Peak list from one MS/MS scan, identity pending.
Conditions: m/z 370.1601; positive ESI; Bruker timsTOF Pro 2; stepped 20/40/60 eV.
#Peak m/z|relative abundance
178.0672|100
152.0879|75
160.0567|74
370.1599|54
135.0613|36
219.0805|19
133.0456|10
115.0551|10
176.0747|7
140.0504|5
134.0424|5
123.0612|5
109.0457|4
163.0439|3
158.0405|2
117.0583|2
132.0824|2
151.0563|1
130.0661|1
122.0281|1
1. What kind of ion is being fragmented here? [M+H]+
2. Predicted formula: C17H24FN3O3S
3. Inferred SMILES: CS(=O)(=O)N1CCC(CNC(=O)N2CCc3cc(F)ccc3C2)CC1
